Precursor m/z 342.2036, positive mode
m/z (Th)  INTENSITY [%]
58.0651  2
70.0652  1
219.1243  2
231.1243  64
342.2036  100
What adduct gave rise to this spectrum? [M+H]+
Which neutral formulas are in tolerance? C17H23N7O (-0.2 ppm), C22H25F2N (+2.4 ppm), C15H33FNO2PS (+2.8 ppm), C12H23F4N7 (+3.6 ppm); 15 CHNOPSFCl formulas within 5 ppm
Best-fit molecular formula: C17H23N7O
Assigned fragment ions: 231.1243 C12H15N4O+
2D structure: CC(C)c1n[nH]c(CN2CCN(c3cccc4[nH]c(=O)[nH]c34)CC2)n1
Instrument: Orbitrap ID-X
CE: NCE 20%
